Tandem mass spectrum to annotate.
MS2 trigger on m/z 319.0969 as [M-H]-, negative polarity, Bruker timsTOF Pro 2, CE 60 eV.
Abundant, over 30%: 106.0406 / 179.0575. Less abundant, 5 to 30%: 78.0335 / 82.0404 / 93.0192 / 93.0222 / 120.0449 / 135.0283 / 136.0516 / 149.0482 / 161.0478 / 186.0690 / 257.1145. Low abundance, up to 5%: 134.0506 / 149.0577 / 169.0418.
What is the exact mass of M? 320.1040. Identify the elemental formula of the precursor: C15H16ClN4O2-. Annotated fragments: 257.1145 C14H15N3O2-, 179.0575 C7H7N4O2-, 106.0406 C5H4N3-, 82.0404 C3H4N3-, 78.0335 C5H4N-. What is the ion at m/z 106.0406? C5H4N3-. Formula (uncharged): C15H17ClN4O2. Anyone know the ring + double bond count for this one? 9. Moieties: amide, benzene ring, aryl chloride. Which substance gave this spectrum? 2-chloro-4,5-dimethyl-N-[(2R,3S)-2-(1H-1,2,4-triazol-5-yl)oxolan-3-yl]benzamide. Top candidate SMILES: Cc1cc(Cl)c(C(=O)NC2CCOC2c2ncn[nH]2)cc1C.
